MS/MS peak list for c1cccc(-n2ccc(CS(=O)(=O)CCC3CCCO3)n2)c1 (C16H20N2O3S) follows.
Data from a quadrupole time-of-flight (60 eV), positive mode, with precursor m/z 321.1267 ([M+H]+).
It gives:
> 30 %:
77.039 [C6H5+], 103.055, 116.050, 117.058, 130.066, 157.076 [C10H9N2+]
5–30 %:
89.039, 90.047, 104.051, 128.052, 155.061 [C10H7N2+], 156.068
≤ 5 %:
140.050 [C10H6N+], 142.053
CCS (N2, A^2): 173.3
